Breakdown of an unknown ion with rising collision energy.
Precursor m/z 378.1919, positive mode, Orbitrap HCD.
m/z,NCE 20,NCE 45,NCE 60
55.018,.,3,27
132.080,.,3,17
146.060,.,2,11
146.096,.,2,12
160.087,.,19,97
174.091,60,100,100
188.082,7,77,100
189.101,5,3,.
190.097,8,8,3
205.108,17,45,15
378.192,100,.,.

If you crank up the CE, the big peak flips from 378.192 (C21H24N5O2+) to 188.082 (C10H10N3O+).
Q: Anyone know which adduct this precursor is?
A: [M+H]+
Q: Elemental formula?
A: C21H23N5O2
Q: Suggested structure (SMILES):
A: Cc1nc2c(cc1C(=O)NC(C)c1ccc3c(c1)CCC(=O)N3)c(C)nn2C
